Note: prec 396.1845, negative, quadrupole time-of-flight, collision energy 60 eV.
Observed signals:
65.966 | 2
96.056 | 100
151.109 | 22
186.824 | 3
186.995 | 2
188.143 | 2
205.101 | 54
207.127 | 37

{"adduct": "[M-H]-", "formula": "C21H24FN5O2", "smiles": "CC(=O)NC(Cc1c[nH]c2cc(F)ccc12)C(=O)Nc1c(C)cnn1CC1CC1"}
